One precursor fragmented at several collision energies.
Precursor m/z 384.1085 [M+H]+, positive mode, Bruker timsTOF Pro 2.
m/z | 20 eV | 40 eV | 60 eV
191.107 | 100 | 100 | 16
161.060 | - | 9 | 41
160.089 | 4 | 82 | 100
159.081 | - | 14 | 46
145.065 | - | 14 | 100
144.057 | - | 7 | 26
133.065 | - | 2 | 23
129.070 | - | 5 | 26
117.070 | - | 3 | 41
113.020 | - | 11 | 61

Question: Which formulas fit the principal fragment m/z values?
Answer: 161.060 C10H9O2+; 160.089 C11H12O+; 145.065 C10H9O+; 144.057 C10H8O+; 117.070 C9H9+; 113.020 C6H3F2+
Question: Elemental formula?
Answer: C18H19F2NO4S
Question: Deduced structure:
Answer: O=S(=O)(c1ccc(F)c(F)c1)N1CCCC1c1ccc(OC)c(OC)c1
